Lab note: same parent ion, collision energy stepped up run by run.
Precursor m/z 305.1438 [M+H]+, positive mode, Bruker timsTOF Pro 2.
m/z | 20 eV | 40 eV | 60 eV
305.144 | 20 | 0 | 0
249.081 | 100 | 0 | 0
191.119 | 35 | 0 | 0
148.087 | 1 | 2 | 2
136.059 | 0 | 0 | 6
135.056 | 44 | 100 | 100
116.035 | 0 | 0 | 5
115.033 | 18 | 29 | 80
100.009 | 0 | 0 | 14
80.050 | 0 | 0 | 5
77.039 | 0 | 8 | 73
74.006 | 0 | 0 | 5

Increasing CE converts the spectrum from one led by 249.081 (C11H13N4OS+) to one led by 135.056 (C7H7N2O+).
FRAGMENTS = 249.081 C11H13N4OS+; 191.119 C11H15N2O+; 135.056 C7H7N2O+; 115.033 C4H7N2S+; 100.009 C3H4N2S+
FORMULA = C15H20N4OS
SMILES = CN(C(=O)c1cc(C2CC2)n(C(C)(C)C)n1)c1nccs1
NAME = 1-tert-butyl-5-cyclopropyl-N-methyl-N-(1,3-thiazol-2-yl)-1H-pyrazole-3-carboxamide
